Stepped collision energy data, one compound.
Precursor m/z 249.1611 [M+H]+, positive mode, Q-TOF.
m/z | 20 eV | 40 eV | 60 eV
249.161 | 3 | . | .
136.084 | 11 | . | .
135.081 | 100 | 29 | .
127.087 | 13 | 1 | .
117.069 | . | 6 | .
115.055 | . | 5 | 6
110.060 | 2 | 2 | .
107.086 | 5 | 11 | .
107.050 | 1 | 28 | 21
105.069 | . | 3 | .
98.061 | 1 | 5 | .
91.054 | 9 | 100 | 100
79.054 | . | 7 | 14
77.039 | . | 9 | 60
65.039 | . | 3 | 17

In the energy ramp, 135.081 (C9H11O+) starts as the base peak and 91.054 (C7H7+) ends as it.
1. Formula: C14H20N2O2
2. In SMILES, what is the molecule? CCOc1ccccc1CNC1CCC(=O)NC1
